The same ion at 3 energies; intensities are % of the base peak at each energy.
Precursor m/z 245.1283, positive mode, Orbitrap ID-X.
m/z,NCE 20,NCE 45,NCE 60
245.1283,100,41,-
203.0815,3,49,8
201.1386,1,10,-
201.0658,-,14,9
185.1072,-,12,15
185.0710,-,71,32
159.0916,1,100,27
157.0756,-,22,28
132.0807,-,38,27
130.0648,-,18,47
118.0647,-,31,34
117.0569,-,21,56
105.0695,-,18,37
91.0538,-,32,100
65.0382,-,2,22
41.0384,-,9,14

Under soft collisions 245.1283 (C14H17N2O2+) leads; under hard collisions 91.0538 (C7H7+) leads.
Q: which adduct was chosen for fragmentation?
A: [M+H]+
Q: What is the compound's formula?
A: C14H16N2O2
Q: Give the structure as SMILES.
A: Cc1ccccc1-n1ncc(C(=O)O)c1C(C)C
